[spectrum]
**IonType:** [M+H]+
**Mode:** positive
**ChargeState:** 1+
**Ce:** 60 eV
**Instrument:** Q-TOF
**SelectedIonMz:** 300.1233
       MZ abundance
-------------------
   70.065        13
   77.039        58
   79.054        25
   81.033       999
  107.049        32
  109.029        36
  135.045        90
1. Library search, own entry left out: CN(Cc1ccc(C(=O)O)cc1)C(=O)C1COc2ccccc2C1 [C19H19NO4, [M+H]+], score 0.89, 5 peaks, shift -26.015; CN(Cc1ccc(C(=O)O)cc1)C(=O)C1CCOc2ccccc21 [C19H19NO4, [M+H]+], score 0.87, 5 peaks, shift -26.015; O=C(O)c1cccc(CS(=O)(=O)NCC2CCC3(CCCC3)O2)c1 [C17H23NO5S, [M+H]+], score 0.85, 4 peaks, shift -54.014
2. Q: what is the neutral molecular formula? C17H17NO4
3. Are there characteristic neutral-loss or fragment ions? 77.039 = phenyl
4. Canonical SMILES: c12ccccc1OCC(C(=O)N(Cc1ccco1)C1CC1)O2
